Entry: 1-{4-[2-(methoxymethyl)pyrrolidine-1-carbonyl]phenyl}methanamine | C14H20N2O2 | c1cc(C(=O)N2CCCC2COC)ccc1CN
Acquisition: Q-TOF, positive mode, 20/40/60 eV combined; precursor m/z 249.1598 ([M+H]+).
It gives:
77.039 7.4%
79.055 4.4%
89.039 34.4%
105.034 18.4%
106.066 10.0%
116.050 6.2%
134.061 100.0%
217.134 21.9%
249.160 14.0%
CCS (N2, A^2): 157.5
